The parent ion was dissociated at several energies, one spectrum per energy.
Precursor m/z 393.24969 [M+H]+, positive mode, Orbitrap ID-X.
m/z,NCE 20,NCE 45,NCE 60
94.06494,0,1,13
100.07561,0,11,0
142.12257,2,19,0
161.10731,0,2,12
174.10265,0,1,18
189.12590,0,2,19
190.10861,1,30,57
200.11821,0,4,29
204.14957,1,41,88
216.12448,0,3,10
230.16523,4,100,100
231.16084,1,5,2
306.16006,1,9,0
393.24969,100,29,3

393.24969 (C21H29N8+) rules the low-energy spectrum, and 230.16523 (C14H20N3+) rules the high-energy one.
Major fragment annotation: 230.16523 C14H20N3+; 204.14957 C12H18N3+; 200.11821 C12H14N3+; 190.10861 C9H12N5+; 189.12590 C11H15N3+; 174.10265 C10H12N3+; 161.10731 C10H13N2+. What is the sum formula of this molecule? C21H28N8. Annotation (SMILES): CCc1c(C)nc(C2CC2)nc1N1CCN(c2c(C)c(C)nc3ncnn23)CC1.
